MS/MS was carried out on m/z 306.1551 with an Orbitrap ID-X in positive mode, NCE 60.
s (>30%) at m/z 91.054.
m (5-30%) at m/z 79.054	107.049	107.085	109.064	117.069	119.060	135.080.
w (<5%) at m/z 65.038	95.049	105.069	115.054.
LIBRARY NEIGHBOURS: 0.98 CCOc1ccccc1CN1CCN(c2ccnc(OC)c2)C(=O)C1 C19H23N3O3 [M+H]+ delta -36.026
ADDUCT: [M+H]+
CANDIDATE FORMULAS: C10H23F3N3O2P (-0.6 ppm), C11H23ClF3N3O (-1.2 ppm), C14H27NO2S2 (-1.6 ppm), C14H19N5O3 (-3.2 ppm); 10 CHNOPSFCl formulas within 5 ppm
FORMULA: C14H19N5O3
FRAGMENTS: 135.080 C9H11O+; 117.069 C9H9+; 115.054 C9H7+; 109.064 C7H9O+; 107.085 C8H11+; 107.049 C7H7O+; 91.054 C7H7+; 79.054 C6H7+
DIAGNOSTIC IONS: 91.054 = benzyl/tropylium
GROUPS: amide, secondary amine, benzene ring
NAME: 4-amino-N-{2-[(2-ethoxybenzyl)amino]ethyl}-1,2,5-oxadiazole-3-carboxamide
SMILES: O(CC)c1ccccc1CNCCNC(=O)c1nonc1N
